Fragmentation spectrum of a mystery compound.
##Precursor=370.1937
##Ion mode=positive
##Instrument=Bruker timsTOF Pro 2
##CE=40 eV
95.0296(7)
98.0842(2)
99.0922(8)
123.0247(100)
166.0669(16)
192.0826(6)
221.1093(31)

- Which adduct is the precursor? [M+H]+
- Neutral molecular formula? C21H24FN3O2
- Write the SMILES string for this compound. Cc1ccc(NC(=O)CN2CCN(C(=O)c3ccc(F)cc3)CC2)cc1C
